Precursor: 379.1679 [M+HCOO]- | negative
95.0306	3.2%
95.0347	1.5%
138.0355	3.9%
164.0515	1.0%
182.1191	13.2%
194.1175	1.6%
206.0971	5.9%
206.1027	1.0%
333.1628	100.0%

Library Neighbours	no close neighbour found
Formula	C18H23FN2O3
Fragments	333.1628 C18H22FN2O3-, 182.1191 C10H16NO2-, 95.0306 C6H4F-
Neutral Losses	CH2O2 (formic acid from the adduct) to 333.1628
Rdbe	8
Smiles	CC1(NC(=O)C2CCCN(C(=O)c3ccc(F)cc3)C2)CCOC1
Instrument	Bruker timsTOF Pro 2
Collision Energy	20/40/60 eV combined
Ccs	188.1
